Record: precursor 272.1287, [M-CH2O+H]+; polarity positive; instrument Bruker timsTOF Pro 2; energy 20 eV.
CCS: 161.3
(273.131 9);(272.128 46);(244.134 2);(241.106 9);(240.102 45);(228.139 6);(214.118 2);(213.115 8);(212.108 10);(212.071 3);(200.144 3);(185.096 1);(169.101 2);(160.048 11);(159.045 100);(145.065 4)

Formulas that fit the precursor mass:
C12H22F3NO2S (-1.2 ppm), C17H19NO4 (+1.9 ppm), C8H18F3N7S (+7.8 ppm), C10H24FN3O2S2 (+8.6 ppm), C14H23NO4S (-9.3 ppm); 31 CHNOPSFCl formulas within 10 ppm
Elemental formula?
C17H19NO4
What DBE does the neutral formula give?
9
Assigned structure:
O=C(O)c1ccc(CCNC(=O)C2CC3OC2C2CC32)cc1
